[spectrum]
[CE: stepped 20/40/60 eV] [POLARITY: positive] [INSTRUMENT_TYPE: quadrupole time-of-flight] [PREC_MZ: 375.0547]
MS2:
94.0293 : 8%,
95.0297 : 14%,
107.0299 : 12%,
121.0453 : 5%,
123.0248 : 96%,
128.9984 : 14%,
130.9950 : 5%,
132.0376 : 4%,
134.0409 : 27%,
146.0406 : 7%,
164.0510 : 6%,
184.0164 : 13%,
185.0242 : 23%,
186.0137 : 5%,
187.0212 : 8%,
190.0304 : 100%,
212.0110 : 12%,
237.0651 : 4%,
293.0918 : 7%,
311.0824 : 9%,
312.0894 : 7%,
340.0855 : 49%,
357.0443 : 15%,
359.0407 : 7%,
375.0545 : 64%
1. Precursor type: [M+H]+
2. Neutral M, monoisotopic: 374.0470
3. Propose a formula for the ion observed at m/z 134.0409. C8H5FN+
4. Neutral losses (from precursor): Cl (a chlorine radical) to 340.0855
5. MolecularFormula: C18H12ClFN2O4
6. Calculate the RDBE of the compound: 13
7. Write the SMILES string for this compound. O=C(Nc1cc2c(cc1Cl)OCCO2)c1cc(-c2ccccc2F)on1
